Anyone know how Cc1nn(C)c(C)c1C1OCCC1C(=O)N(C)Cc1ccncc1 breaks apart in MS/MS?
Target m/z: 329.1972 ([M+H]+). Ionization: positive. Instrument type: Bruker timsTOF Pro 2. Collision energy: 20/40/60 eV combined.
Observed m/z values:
**DOMINANT [above 30% of base peak]** 329.1978 [C18H25N4O2+]
**INTERMEDIATE [5-30%]** 80.0500 [C5H6N+]	92.0499 [C6H6N+]	121.0763 [C7H9N2+]	123.0924 [C7H11N2+]	191.1183 [C11H15N2O+]	219.1120 [C12H15N2O2+]	232.1437 [C13H18N3O+]
**MINOR [below 5%]** 107.0595 [C6H7N2+]	111.0914 [C6H11N2+]	207.1145 [C11H15N2O2+]
